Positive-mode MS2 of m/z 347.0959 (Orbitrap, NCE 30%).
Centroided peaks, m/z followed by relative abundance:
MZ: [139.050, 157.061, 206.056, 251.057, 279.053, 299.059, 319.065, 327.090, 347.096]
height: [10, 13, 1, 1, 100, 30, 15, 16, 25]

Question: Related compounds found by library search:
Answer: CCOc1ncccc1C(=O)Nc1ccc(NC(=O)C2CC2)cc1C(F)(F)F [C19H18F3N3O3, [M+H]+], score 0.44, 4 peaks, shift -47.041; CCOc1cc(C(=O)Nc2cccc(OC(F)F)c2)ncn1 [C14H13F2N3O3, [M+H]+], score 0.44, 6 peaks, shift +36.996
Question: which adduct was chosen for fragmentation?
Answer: [M+H]+
Question: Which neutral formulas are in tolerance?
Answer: C13H13F3N4O4 (-0.8 ppm), C9H17F6N2O3P (+1.5 ppm), C16H15FN4O2S (-3.9 ppm); 49 CHNOPSFCl formulas within 5 ppm
Question: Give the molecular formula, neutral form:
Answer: C13H13F3N4O4
Question: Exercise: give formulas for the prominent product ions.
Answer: 327.090 C13H13F2N4O4+, 319.065 C11H10F3N4O4+, 299.059 C11H9F2N4O4+, 279.053 C11H8FN4O4+, 139.050 C6H7N2O2+
Question: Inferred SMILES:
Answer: O(C)c1cc(OC)nc(-n2ncc(C(=O)OCC)c2C(F)(F)F)n1
